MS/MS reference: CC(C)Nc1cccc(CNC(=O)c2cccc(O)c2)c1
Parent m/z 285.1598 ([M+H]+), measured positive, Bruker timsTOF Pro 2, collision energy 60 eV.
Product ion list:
High [over 30%]: 77.039 106.066 | Mid [5 to 30%]: 79.055 91.055 93.034 132.081 133.090 | Low [up to 5%]: 78.034 80.050 89.039 120.081 121.030
Ion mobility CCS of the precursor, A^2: 176.6
